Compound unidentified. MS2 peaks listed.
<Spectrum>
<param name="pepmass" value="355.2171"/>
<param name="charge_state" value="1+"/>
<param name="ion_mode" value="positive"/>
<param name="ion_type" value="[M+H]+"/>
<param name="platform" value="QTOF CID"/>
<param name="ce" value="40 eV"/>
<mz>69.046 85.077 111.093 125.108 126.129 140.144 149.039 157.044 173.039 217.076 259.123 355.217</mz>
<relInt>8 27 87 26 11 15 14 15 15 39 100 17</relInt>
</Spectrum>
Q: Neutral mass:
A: 354.2089
Q: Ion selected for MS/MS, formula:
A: C17H31N4O2S+
Q: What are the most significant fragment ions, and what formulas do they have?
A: 259.123 C10H19N4O2S+, 157.044 C6H9N2OS+, 140.144 C9H18N+, 126.129 C8H16N+, 125.108 C7H13N2+, 111.093 C6H11N2+, 85.077 C4H9N2+, 69.046 C3H5N2+
Q: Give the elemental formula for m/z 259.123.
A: C10H19N4O2S+
Q: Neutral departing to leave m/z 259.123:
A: C7H12
Q: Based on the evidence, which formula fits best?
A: C17H30N4O2S
Q: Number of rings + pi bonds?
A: 5
Q: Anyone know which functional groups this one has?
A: tertiary amine; sulfonamide; piperazine; imidazole
Q: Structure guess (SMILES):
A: C(C)(C)n1cnc(S(=O)(=O)N2CCN(C3CCC(C)CC3)CC2)c1
